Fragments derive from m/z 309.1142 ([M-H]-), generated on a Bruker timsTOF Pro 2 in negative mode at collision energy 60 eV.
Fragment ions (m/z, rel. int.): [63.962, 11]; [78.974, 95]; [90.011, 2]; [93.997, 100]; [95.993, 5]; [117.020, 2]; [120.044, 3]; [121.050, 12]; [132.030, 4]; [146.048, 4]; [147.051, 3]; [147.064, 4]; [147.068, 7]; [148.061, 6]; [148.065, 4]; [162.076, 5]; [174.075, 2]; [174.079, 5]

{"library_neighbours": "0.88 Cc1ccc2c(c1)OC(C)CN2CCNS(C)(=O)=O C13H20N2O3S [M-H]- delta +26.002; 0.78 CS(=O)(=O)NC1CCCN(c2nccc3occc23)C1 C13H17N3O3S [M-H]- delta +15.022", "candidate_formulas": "C12H18N6O2S (+0.9 ppm), C17H23FS2 (-3.4 ppm), C7H18F4N6OS (+5.1 ppm), C16H22O4S (-7.8 ppm), C13H27O2PS2 (+8.0 ppm); 42 CHNOPSFCl formulas within 10 ppm", "formula": "C12H18N6O2S", "smiles": "Cn1ncc2c(N3CCCC(NS(C)(=O)=O)C3)ncnc21"}
